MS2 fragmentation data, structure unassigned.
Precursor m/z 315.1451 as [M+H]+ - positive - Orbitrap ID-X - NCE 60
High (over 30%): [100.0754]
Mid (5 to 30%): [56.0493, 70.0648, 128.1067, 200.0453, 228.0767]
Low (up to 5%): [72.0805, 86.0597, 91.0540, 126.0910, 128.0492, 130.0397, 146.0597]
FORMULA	C16H18N4O3
SMILES	O=c1oc2ccccc2c2c1nnn2CCCN1CCOCC1
